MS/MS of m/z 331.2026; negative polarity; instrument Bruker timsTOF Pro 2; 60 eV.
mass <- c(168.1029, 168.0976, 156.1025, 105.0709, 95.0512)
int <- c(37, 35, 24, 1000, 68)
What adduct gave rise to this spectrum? [M-H]-. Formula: C19H28N2O3. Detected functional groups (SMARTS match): carboxylic acid, amide, tertiary amine, benzene ring. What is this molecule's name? 2-[1-({[2-(2-methylphenyl)ethyl]carbamoyl}methyl)azepan-4-yl]acetic acid. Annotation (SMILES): Cc1ccccc1CCNC(=O)CN1CCCC(CC(=O)O)CC1.
